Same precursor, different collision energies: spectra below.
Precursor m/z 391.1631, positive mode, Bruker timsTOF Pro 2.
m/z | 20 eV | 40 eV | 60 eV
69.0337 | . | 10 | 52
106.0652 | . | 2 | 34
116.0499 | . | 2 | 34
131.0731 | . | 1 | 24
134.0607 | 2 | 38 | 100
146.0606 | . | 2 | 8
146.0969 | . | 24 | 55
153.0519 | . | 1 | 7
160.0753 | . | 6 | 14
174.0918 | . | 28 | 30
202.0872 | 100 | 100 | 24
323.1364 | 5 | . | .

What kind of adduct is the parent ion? [M+H]+
Best-fit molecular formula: C21H21F3N2O2
Can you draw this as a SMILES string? CN(C(=O)C1CC1)c1ccccc1C(=O)NCCc1ccc(C(F)(F)F)cc1
